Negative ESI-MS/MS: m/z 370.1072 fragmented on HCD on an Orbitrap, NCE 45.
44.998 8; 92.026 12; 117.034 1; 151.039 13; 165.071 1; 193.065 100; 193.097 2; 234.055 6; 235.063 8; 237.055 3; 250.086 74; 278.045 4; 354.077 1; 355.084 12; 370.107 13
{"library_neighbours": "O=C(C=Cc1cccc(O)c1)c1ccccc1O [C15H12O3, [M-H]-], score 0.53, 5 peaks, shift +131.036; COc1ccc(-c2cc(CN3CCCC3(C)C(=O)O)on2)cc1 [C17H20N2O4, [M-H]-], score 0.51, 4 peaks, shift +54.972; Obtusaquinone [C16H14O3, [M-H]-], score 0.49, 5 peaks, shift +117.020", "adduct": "[M-H]-", "candidate_formulas": "C13H23F2N3O3S2 (-1.1 ppm), C14H27FNO3PS2 (-2.5 ppm), C23H17NO4 (-3.5 ppm); 51 CHNOPSFCl formulas within 5 ppm", "formula": "C23H17NO4", "precursor_ion": "C23H16NO4-", "fragments": "355.084 C22H13NO4-; 250.086 C16H12NO2-; 193.065 C14H9O-", "neutral_losses": "CH3 (a methyl radical) to 355.084", "smiles": "COc1cccc(C(=O)Nc2oc3ccccc3c(=O)c2-c2ccccc2)c1"}
